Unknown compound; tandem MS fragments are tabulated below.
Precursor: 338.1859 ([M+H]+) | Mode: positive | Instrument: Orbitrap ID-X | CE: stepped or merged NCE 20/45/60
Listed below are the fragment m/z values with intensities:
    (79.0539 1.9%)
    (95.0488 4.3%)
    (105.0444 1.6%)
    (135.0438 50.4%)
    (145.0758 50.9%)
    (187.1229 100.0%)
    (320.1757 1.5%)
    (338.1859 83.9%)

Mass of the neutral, [M+H]+ basis: 338.1859 - 1.0073 = 337.1786 Da
Even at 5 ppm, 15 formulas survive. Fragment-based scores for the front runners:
C20H23N3O2 -1.2 ppm, 100%
C13H20FN9O +3.4 ppm, 75%
C17H24FN3O3 -4.6 ppm, 100%
Tie-break: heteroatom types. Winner C20H23N3O2 (-1.2 ppm, RDBE 11); runner-up C17H24FN3O3 needs more element kinds.
Fragments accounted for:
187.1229 C12H15N2+, loss of C8H9NO2
145.0758 C9H9N2+, loss of C11H15NO2
135.0438 C8H7O2+, loss of C12H17N3; methylenedioxybenzyl or methoxybenzoyl
95.0488 C6H7O+, loss of C14H17N3O
Explained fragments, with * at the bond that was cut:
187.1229 *CCc1nc2ccccc2n1CCC
135.0438 *C(=O)c1ccccc1OC
95.0488 *Oc1ccccc1*
Answer: C20H23N3O2, CCCn1c(CCNC(=O)c2ccccc2OC)nc2ccccc21
